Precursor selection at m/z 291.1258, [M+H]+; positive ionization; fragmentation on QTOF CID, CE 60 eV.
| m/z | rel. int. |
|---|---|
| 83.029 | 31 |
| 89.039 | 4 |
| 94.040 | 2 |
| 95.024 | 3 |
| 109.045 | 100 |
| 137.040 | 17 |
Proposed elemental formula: C14H15FN4O2. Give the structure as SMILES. Cc1cc(F)ccc1C(=O)NCCNC(=O)c1ccn[nH]1.
